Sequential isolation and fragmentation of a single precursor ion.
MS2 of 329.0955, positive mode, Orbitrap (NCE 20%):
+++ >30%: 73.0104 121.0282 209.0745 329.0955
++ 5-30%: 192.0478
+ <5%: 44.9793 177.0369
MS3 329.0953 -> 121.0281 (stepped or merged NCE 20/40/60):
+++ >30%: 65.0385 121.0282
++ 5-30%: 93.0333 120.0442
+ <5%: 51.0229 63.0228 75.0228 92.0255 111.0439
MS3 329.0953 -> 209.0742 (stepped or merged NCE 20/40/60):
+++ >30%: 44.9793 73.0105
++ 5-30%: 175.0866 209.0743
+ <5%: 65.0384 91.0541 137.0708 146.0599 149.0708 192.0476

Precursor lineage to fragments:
C17H17N2O3S+ -(C10H12N2OS)-> C7H5O2+
C17H17N2O3S+ -(C7H4O2)-> C10H13N2OS+
{"adduct": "[M+H]+", "formula": "C17H16N2O3S", "smiles": "O=C(NN=Cc1cccc(OC2CSC2)c1)c1ccccc1O"}
